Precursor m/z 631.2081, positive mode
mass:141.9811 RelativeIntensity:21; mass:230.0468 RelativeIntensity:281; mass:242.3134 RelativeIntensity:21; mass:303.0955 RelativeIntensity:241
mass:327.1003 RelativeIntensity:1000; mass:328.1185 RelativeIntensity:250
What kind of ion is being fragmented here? [2M+Na]+. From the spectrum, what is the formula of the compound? C12H20N2O5S. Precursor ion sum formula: C24H40N4NaO10S2+. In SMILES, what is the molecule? CS(=O)(=O)N1CCCC(C(=O)N(CC(=O)O)C2CC2)C1. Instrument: Bruker timsTOF Pro 2. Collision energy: 60 eV. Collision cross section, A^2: 227.5.
